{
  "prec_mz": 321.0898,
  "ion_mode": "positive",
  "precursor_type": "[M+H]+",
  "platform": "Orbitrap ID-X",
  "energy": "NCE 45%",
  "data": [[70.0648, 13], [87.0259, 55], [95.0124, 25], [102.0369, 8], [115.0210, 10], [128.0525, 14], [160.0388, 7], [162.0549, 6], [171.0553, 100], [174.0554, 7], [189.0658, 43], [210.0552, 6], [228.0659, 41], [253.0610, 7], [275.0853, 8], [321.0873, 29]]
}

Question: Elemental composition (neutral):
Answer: C15H16N2O4S
Question: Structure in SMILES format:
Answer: CC1(C)SC(CN2C(=O)c3ccccc3C2=O)NC1C(=O)O
